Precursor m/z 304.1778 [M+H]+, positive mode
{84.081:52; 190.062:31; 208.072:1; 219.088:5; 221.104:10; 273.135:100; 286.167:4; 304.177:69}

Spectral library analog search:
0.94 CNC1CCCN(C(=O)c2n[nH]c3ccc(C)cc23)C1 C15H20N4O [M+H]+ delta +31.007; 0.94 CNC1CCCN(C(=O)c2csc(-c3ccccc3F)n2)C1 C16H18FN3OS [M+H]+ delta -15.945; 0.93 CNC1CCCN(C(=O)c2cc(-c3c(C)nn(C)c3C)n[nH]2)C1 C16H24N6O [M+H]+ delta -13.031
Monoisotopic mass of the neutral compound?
303.1695
Formulas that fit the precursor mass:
C10H24F3N5S (+0.2 ppm), C15H21N5O2 (+3.3 ppm), C12H25N5O2S (-7.8 ppm), C12H22F5N3 (-9.5 ppm); 16 CHNOPSFCl formulas within 10 ppm
Candidate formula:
C15H21N5O2
Detected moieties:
amide; secondary amine; piperidine; pyrazole
Proposed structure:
CNC1CCCN(C(=O)c2nc(-c3cnn(C)c3)oc2C)C1
MS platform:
Bruker timsTOF Pro 2
Collision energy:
20 eV
CCS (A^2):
246.2
